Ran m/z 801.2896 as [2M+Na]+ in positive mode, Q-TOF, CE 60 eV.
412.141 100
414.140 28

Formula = C20H24ClN3O3
